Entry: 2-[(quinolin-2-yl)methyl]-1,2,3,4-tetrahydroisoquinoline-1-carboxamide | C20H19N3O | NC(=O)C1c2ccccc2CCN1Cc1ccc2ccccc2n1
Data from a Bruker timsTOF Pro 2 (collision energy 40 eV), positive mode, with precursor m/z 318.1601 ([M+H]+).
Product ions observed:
• 115.0546 — 16 [C9H7+],
• 117.0702 — 7 [C9H9+],
• 130.0658 — 92 [C9H8N+],
• 132.0798 — 11 [C9H10N+],
• 142.0659 — 100 [C10H8N+],
• 144.0813 — 45 [C10H10N+],
• 175.0874 — 8 [C10H11N2O+],
• 256.1129 — 9 [C19H14N+],
• 273.1395 — 87 [C19H17N2+]
CCS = 173.1
